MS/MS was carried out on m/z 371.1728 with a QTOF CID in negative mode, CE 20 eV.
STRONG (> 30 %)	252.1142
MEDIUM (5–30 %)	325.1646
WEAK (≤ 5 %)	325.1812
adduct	[M+HCOO]-
neutral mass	326.1743
formula	C18H22N4O2
fragments	325.1646 C18H21N4O2-, 252.1142 C15H14N3O-
groups	amide; alcohol; benzene ring; piperidine; pyrimidine
smiles	CNC(=O)CC1(O)CCCN(c2ccnc(-c3ccccc3)n2)C1
